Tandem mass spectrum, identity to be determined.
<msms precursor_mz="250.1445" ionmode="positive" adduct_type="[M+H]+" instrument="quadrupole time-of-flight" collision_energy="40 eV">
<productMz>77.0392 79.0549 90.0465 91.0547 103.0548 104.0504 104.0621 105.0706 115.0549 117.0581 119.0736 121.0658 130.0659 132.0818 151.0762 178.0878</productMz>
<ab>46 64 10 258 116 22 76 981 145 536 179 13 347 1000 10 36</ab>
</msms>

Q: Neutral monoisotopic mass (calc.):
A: 249.1365
Q: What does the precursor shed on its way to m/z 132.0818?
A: C5H10O3
Q: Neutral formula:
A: C14H19NO3
Q: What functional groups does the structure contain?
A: carboxylic acid; tertiary amine; benzene ring; morpholine
Q: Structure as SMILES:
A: CC1(C)COC(c2ccccc2)CN1CC(=O)O
